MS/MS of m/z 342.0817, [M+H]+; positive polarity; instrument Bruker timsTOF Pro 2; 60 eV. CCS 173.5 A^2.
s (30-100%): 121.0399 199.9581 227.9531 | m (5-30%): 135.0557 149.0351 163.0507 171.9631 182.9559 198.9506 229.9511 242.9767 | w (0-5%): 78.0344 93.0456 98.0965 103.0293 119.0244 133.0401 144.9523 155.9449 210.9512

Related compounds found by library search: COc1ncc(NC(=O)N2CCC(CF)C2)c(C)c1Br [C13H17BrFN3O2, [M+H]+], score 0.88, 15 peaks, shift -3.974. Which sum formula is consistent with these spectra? C14H20BrN3O2. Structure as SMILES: c1(Br)c(OC)ncc(NC(=O)N2CCCC2CC)c1C.
